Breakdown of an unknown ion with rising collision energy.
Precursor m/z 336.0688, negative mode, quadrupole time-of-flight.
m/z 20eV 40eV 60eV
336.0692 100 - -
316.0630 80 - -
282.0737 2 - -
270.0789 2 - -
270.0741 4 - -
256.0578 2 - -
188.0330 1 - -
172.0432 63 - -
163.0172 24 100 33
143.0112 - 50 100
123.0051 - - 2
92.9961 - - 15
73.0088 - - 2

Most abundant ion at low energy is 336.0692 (C14H14F4NO2S-); at high energy it is 143.0112 (C7H2F3-).
ADDUCT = [M-H]-
FORMULA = C14H15F4NO2S
SMILES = O=C(NCC1(O)CCSCC1)c1cccc(C(F)(F)F)c1F
